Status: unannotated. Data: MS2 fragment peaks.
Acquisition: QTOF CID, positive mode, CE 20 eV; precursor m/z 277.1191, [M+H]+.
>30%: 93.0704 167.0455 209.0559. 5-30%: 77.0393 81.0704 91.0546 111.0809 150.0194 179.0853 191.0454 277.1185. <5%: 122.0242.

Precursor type [M+H]+; M(neutral) = 277.1191 - 1.0073 = 276.1118 Da.
Within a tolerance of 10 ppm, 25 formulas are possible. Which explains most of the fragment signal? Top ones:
C14H16N2O4 +3.0 ppm, 97%
C12H18F2N2OS +3.7 ppm, 95%
C9H17ClN6O2 +6.1 ppm, 95%
C8H17N6O3P +6.7 ppm, 90%
The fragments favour C14H16N2O4 (+3.0 ppm; RDBE 8).
Sub-formulas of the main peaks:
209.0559 C9H9N2O4+, loss of C5H8
191.0454 C9H7N2O3+, loss of C5H10O
167.0455 C7H7N2O3+, loss of C7H10O
150.0194 C7H4NO3+, loss of C7H13NO
93.0704 C7H9+, loss of C7H8N2O4
What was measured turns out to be O=C(O)c1ccc(C(=O)NC2COC3(CCC3)C2)nc1, i.e. C14H16N2O4.
